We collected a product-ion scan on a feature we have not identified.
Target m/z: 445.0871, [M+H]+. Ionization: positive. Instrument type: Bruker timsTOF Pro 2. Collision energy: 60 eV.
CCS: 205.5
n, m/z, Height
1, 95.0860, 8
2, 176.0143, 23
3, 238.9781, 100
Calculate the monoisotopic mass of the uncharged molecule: 444.0790. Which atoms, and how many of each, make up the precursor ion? C18H23Cl2N4O3S+. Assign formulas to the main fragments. 238.9781 C10H5Cl2N2O+, 95.0860 C7H11+. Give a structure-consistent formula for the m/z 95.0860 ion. C7H11+. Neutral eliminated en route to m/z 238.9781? C8H18N2O2S. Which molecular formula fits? C18H22Cl2N4O3S. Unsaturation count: 9. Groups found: amide; sulfonamide; benzene ring; pyrazole; aryl chloride. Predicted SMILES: CS(=O)(=O)NC1(CNC(=O)c2ccn(-c3ccc(Cl)c(Cl)c3)n2)CCCCC1. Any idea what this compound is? 1-(3,4-dichlorophenyl)-N-[(1-methanesulfonamidocyclohexyl)methyl]-1H-pyrazole-3-carboxamide.
